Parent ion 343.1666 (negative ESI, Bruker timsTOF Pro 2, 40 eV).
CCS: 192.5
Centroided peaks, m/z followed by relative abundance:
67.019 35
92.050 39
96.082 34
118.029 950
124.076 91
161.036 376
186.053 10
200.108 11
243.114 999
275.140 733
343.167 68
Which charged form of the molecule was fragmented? [M-H]-. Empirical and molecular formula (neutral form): C19H24N2O4. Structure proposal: CCC(CC)(CNC(=O)c1cccc(NC(=O)c2ccco2)c1)OC.
